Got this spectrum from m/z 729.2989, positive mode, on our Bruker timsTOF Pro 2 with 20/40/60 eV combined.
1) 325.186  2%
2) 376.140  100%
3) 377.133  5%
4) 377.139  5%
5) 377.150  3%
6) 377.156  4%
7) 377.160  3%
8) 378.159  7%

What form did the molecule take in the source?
[2M+Na]+
State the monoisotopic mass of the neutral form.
353.1540
Formula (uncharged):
C20H20FN3O2
What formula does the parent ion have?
C40H40F2N6NaO4+
